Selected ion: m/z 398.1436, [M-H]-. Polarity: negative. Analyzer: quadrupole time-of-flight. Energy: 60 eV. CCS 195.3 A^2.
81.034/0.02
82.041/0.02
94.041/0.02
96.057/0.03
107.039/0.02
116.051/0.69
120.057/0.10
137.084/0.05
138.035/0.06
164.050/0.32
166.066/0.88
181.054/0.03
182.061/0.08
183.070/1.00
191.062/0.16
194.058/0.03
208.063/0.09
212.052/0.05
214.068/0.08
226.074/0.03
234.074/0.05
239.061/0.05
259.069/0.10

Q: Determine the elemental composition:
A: C20H19F2N5O2
Q: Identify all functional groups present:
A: amide; aniline nitrogen; benzene ring
Q: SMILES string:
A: O=C(NC1CCc2ncnn2C1)c1ccccc1Nc1ccc(OC(F)F)cc1
Q: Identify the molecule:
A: 2-{[4-(difluoromethoxy)phenyl]amino}-N-{5H,6H,7H,8H-[1,2,4]triazolo[1,5-a]pyridin-6-yl}benzamide
